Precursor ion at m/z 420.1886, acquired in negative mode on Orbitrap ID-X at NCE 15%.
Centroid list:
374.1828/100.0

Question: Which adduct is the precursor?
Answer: [M+HCOO]-
Question: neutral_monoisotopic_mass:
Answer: 375.1907
Question: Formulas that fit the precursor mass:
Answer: C18H25N5O4 (-0.7 ppm), C10H29N7O6S (+1.1 ppm), C13H25F4N5O3 (+2.8 ppm); 30 CHNOPSFCl formulas within 5 ppm
Question: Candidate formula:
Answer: C18H25N5O4
Question: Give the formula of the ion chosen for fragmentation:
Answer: C19H26N5O6-
Question: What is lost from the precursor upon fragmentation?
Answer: CH2O2 (formic acid from the adduct) to 374.1828
Question: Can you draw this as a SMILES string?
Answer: c1(C(=O)NCc2nnnn2C2CCCCC2)cc(OC)c(OC)c(OC)c1
